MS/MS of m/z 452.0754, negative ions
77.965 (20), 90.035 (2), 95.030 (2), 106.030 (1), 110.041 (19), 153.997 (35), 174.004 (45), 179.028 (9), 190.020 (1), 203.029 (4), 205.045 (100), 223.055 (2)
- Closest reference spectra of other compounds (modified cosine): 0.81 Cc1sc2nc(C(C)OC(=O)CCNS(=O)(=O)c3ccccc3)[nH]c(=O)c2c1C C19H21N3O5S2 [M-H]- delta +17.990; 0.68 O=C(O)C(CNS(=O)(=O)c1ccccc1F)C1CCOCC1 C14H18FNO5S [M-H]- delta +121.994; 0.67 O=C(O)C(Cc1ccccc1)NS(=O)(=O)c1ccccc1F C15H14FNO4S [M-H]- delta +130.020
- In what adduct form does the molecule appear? [M-H]-
- Molecule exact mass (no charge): 453.0828
- Formulas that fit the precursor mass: C19H20FN3O5S2 (-0.4 ppm), C25H18F3NS2 (-1.3 ppm), C18H25ClFNO5S2 (-4.4 ppm), C20H21Cl2N3O5 (-7.0 ppm); 324 CHNOPSFCl formulas within 10 ppm
- Chemical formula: C19H20FN3O5S2
- Tentative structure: Cc1sc2nc(C(C)OC(=O)CCNS(=O)(=O)c3ccccc3F)[nH]c(=O)c2c1C
- MS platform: Bruker timsTOF Pro 2
- CE: 60 eV
- CCS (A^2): 199.1
